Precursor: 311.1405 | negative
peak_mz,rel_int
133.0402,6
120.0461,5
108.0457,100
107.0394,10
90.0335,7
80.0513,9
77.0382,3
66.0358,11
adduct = [M-H]-
candidate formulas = C18H20N2O3 (+1.2 ppm), C11H26ClN4O2P (-1.3 ppm), C9H25N6O2PS (-6.3 ppm); 37 CHNOPSFCl formulas within 10 ppm
formula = C18H20N2O3
precursor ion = C18H19N2O3-
smiles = Cc1cc(C(=O)NCC2CCOC2c2ccccc2)cc(O)n1
instrument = Bruker timsTOF Pro 2
collision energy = 60 eV
ccs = 184.0
